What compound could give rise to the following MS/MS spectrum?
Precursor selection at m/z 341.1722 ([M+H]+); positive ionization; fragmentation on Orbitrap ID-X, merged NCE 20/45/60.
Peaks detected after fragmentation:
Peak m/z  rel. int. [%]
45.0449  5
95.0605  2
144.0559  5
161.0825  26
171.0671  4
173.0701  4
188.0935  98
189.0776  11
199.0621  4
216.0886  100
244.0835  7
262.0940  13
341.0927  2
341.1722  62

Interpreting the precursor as [M+H]+ gives M = 341.1722 - 1.0073, i.e. 340.1649 Da.
Within 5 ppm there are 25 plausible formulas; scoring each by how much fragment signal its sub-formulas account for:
C17H20N6O2 +0.4 ppm, 95%
C12H21ClN10 +3.0 ppm, 91%
C15H25N4O3P -4.4 ppm, 56%
The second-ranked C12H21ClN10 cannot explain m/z 244.0835, whereas C17H20N6O2 assigns it as C11H10N5O2+.
With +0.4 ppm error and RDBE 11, C17H20N6O2 fits the fragments better than the alternatives.
Assigned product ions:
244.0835 C11H10N5O2+, loss of C6H11N
216.0886 C10H10N5O+, loss of C7H11NO
188.0935 C9H10N5+, loss of C8H11NO2
171.0671 C9H7N4+, loss of C8H14N2O2
144.0559 C8H6N3+, loss of C9H15N3O2
Annotation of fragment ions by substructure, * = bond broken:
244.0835 *C(=O)c1c(C)cc(Nc2cc(N)ncn2)c(=O)n1*
216.0886 *c1c(C)cc(Nc2cc(N)ncn2)c(=O)n1*
Hit: Tomivosertib, C17H20N6O2, Cc1cc(Nc2cc(N)ncn2)c(=O)n2c1C(=O)NC21CCCCC1
